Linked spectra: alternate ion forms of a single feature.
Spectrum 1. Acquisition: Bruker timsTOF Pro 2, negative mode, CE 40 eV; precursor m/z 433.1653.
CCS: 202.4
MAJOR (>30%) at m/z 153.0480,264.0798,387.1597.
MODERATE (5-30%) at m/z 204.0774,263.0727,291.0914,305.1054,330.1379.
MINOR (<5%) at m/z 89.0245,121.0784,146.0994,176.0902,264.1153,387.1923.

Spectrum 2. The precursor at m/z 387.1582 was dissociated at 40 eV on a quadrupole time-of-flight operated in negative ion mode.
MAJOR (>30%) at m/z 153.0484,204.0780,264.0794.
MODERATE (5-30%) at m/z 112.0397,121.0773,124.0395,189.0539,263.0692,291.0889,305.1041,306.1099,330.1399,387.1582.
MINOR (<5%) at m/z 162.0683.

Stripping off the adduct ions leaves 388.1671 from 433.1653 as [M+HCOO]-; 388.1655 from 387.1582 as [M-H]-.
{"formula": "C20H25ClN4O2", "fragments": "from the [M-H]- precursor, 330.1399 C18H21ClN3O-; 264.0794 C14H15ClNO2-; 204.0780 C10H10N3O2-; 153.0484 C9H10Cl-; 121.0773 C7H9N2-", "smiles": "CN1C(=O)CC(C(=O)NCC(C)(C)c2cccc(Cl)c2)C1c1nccn1C"}
